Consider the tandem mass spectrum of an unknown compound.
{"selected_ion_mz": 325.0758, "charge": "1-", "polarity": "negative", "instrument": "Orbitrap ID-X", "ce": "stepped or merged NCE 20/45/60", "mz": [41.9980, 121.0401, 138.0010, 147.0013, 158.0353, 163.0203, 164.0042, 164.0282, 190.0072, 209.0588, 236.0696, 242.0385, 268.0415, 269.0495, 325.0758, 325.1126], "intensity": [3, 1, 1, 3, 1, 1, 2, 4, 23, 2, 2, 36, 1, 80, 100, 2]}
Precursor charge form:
[M-H]-
So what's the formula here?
C16H14N4O2S
Elucidated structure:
CCC(=O)Nc1nc2ccc(NC(=O)c3cccnc3)cc2s1
What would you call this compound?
N-[2-(propionylamino)-1,3-benzothiazol-6-yl]nicotinamide
